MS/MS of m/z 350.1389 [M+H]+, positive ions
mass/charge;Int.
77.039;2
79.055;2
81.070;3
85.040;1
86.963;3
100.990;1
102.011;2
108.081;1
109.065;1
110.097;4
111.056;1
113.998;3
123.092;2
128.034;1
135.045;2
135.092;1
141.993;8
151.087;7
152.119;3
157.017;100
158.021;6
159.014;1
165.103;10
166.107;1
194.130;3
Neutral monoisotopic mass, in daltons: 349.1306. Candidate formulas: C11H17F2N7O4 (+1.8 ppm), C14H16F5N5 (-2.8 ppm), C16H20ClN5O2 (+3.1 ppm), C10H22ClF2N5O4 (-3.5 ppm), C16H25F2NOS2 (-8.4 ppm); 73 CHNOPSFCl formulas within 10 ppm. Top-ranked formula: C16H20ClN5O2. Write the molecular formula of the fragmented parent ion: C16H21ClN5O2+. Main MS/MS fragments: 165.103 C9H13N2O+; 157.017 C6H6ClN2O+; 151.087 C8H11N2O+. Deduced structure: CCc1n[nH]c(C(=O)N2CC3CCCC3(c3nnc(C)o3)C2)c1Cl. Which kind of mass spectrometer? Bruker timsTOF Pro 2. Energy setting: 60 eV. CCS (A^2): 181.7.
